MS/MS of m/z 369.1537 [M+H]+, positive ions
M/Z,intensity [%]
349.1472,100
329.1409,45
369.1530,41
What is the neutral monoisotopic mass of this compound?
368.1460
Based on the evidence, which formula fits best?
C17H19F3N4O2
Which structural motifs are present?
amide; pyridine; imidazole; trifluoromethyl
Canonical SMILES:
CN(CC1CCc2nc(C(F)(F)F)cn2C1)C(=O)c1ccn(C)c(=O)c1
Which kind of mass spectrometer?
Bruker timsTOF Pro 2
CE:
20 eV
Collision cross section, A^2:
173.0
